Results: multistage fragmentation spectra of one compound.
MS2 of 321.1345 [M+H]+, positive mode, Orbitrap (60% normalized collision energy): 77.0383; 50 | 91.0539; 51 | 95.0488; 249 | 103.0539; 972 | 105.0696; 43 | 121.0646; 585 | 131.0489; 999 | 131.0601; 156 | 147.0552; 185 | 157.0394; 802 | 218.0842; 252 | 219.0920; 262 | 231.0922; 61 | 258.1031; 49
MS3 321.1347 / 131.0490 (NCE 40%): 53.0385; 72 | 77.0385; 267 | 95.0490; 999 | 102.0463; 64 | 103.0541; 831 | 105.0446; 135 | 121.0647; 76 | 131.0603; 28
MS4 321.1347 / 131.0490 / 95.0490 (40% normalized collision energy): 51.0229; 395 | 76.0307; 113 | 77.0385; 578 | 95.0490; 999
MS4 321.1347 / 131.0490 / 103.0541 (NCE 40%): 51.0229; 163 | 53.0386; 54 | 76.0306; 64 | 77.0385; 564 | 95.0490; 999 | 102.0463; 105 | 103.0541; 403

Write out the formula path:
C18H17N4O2+, minus C9H10N4O gives C9H7O+, minus C3 gives C6H7O+
C18H17N4O2+, minus C9H10N4O gives C9H7O+, minus CO gives C8H7+
Formula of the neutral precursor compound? C18H16N4O2. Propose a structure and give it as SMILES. NC(=O)c1cccc(CCNC(=O)c2ccc3nccnc3c2)c1.
